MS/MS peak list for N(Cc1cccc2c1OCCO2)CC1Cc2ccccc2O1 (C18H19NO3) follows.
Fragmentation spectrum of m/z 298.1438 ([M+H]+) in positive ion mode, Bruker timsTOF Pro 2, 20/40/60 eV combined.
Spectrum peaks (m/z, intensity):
  77.0388; 0.13
  91.0545; 0.05
  93.0703; 0.03
  103.0546; 0.05
  105.0338; 0.07
  121.0650; 0.03
  149.0604; 1.00
  298.1447; 0.04
Collision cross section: 170.5
